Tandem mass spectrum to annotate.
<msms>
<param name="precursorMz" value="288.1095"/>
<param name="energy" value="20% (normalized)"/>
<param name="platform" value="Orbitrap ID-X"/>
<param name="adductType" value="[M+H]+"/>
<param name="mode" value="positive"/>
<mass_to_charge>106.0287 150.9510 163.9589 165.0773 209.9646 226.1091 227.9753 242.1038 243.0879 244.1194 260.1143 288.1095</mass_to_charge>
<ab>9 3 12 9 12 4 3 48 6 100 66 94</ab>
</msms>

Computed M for [M+H]+: 288.1095 - 1.0073 = 287.1022
5 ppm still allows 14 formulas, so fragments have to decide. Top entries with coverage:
C13H13N5O3 +1.3 ppm, 89%
C9H18FNO8 +2.0 ppm, 82%
C13H21NO2S2 +3.0 ppm, 84%
A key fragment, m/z 226.1091, matches C12H12N5+ derived from C13H13N5O3 and has no counterpart in C13H21NO2S2.
Final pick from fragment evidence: C13H13N5O3, at +1.3 ppm, RDBE 10.
Major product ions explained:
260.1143 C12H14N5O2+, loss of carbon monoxide (CO)
244.1194 C12H14N5O+, loss of carbon dioxide (CO2)
242.1038 C12H12N5O+, loss of formic acid (or H2O + CO) (CH2O2)
226.1091 C12H12N5+, loss of CH2O3
165.0773 C7H9N4O+, loss of C6H5NO2
106.0287 C6H4NO+, loss of C7H10N4O2
What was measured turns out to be Cc1nnc(NC(=O)c2ccc(C(=O)O)nc2)n1C1CC1, i.e. C13H13N5O3.
